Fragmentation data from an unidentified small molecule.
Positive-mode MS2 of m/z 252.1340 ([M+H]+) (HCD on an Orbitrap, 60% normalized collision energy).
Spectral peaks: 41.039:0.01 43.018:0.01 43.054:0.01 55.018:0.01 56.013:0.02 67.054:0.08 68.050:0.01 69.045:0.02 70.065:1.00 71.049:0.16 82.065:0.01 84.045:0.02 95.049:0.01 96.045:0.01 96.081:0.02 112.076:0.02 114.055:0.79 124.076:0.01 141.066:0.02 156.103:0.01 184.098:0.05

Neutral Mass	251.1270
Diagnostic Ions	70.065 = pyrrolinium (proline/pyrrolidine immonium)
Formula	C12H17N3O3
Smiles	C1CC(CC(=O)O)N(C(=O)CCn2ccnc2)C1
